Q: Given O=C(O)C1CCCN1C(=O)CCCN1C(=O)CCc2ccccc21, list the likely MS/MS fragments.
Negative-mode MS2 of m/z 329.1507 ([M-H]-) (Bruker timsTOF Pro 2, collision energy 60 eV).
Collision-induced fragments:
114.056 100 C5H8NO2-
118.067 4 C8H8N-
128.050 3 C9H6N-
131.040 3 C8H5NO-
144.045 33 C9H6NO-
146.061 52 C9H8NO-
